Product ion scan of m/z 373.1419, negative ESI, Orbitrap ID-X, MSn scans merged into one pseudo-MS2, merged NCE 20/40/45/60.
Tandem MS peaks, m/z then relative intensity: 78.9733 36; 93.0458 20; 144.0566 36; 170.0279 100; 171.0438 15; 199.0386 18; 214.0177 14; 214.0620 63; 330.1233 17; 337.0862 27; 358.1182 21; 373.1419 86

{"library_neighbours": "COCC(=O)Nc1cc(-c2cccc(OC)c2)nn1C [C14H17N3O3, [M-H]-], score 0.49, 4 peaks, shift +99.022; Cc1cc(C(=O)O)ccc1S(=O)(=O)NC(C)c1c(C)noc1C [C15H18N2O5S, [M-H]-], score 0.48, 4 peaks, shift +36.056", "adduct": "[M-H]-", "candidate_formulas": "C20H18N6O2 (+0.1 ppm), C13H28Cl2N4O4 (+1.1 ppm), C11H24ClFN6O5 (+2.9 ppm), C17H24F6S (-3.0 ppm); 51 CHNOPSFCl formulas within 5 ppm", "formula": "C20H18N6O2", "smiles": "COc1cccc(-c2cc(NC(=O)c3cccc(-n4cccn4)n3)n(C)n2)c1"}
